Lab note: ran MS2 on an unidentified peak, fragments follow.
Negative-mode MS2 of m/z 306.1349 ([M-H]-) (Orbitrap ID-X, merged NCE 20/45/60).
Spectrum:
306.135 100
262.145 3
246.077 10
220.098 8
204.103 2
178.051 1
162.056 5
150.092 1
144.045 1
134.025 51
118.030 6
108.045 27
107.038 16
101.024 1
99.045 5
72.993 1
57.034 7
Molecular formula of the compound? C16H21NO5
Identity: rac-(2R,3R,5R)-3-methyl-5-[(2-propoxyphenyl)carbamoyl]oxolane-2-carboxylic acid
Translate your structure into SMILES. CCCOc1ccccc1NC(=O)C1CC(C)C(C(=O)O)O1
